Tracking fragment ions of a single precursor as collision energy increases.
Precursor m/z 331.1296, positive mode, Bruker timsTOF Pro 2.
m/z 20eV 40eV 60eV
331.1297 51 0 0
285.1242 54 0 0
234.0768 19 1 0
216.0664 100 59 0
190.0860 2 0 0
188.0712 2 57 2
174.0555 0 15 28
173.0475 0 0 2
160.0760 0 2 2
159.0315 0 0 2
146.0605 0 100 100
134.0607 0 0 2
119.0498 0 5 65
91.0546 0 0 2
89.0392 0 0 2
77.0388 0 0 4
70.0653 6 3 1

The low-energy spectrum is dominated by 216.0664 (C12H10NO3+), the high-energy spectrum by 146.0605 (C9H8NO+).
1. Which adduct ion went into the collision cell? [M+H]+
2. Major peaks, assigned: 285.1242 C16H17N2O3+; 216.0664 C12H10NO3+; 188.0712 C11H10NO2+; 174.0555 C10H8NO2+; 146.0605 C9H8NO+
3. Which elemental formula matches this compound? C17H18N2O5
4. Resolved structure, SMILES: COc1ccc(-c2nc(C(=O)N3CCCC3C(=O)O)c(C)o2)cc1
